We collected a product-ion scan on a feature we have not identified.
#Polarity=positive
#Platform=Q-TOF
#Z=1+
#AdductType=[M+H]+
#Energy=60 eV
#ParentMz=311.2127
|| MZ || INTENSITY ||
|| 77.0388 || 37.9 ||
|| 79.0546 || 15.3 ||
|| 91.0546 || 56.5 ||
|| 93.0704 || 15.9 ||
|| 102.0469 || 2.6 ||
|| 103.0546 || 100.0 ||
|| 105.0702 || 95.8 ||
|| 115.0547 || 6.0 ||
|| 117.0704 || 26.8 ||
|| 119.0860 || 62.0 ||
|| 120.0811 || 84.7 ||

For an [M+H]+ ion, the uncharged species has mass 311.2127 - 1.0073 = 310.2054 Da.
Searched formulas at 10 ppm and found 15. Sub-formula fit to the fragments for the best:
C17H27FN2O2 -0.8 ppm, 99%
C20H26N2O +2.9 ppm, 100%
C13H23FN8 +7.9 ppm, 100%
C17H30N2OS -7.9 ppm, 99%
Explained-intensity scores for C20H26N2O and C13H23FN8 are indistinguishable; the molecular formula is C20H26N2O (+2.9 ppm, RDBE 9).
Interpreting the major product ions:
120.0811 C8H10N+, loss of C12H17NO
119.0860 C9H11+, loss of C11H16N2O
117.0704 C9H9+, loss of C11H18N2O
105.0702 C8H9+, loss of C12H18N2O
103.0546 C8H7+, loss of C12H20N2O
91.0546 C7H7+, loss of C13H20N2O; benzyl/tropylium
77.0388 C6H5+, loss of C14H22N2O; phenyl
Hence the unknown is Cc1cccc(CCC(=O)NCC(c2ccccc2)N(C)C)c1, corresponding to C20H26N2O.
